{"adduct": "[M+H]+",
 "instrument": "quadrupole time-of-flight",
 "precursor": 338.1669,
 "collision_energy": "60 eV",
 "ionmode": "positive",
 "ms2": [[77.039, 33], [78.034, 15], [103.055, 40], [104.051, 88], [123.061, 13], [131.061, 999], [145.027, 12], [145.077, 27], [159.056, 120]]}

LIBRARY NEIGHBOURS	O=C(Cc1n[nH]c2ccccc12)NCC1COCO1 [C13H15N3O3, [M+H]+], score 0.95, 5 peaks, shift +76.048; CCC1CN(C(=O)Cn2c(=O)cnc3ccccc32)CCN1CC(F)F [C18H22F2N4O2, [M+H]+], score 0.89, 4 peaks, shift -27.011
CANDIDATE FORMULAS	C20H20FN3O (+1.7 ppm), C10H18F3N9O (+2.9 ppm), C9H22F3N5O5 (+6.9 ppm), C13H25FN3O4P (+8.8 ppm), C10H24ClN9S (+9.6 ppm); 37 CHNOPSFCl formulas within 10 ppm
FORMULA	C20H20FN3O
PRECURSOR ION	C20H21FN3O+
FRAGMENTS	159.056 C9H7N2O+
SMILES	C(=O)(Cc1c[nH]c2ncccc12)N(CCc1cccc(F)c1)C1CC1
